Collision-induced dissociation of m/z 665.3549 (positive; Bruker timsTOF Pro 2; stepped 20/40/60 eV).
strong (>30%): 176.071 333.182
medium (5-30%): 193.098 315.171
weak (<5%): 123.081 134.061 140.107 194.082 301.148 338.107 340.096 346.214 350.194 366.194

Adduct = [2M+H]+
Neutral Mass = 332.1736
Formula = C18H24N2O4
Precursor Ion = C36H49N4O8+
Groups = carboxylic acid; amide; benzene ring
Smiles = CC(=O)Nc1cccc(C(=O)NC2(CC(=O)O)CCCCC2)c1C
